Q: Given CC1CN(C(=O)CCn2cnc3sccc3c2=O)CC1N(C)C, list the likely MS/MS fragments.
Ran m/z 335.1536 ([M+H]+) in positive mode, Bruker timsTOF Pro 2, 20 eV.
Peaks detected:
HIGH [30-100%]: 183.1496,207.0231,335.1551 | MID [5-30%]: 138.0933,207.0162 | LOW [0-5%]: 84.0799,209.0222
